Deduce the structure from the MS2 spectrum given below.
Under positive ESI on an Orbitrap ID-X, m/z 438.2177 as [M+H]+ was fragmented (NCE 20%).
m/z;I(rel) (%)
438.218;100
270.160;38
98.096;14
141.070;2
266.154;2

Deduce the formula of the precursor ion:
C28H28N3O2+
Which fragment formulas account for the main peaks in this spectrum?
270.160 C16H20N3O+, 98.096 C6H12N+
Which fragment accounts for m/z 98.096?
C6H12N+
Neutral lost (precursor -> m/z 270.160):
C12H8O
Assigned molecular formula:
C28H27N3O2
Unsaturation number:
17
Which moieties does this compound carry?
amide, benzene ring, piperidine
Known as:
2-({1-[2-(naphthalen-1-yl)acetyl]piperidin-4-yl}methyl)-6-phenyl-2,3-dihydropyridazin-3-one
Annotated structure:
O=C(Cc1cccc2ccccc12)N1CCC(Cn2nc(-c3ccccc3)ccc2=O)CC1
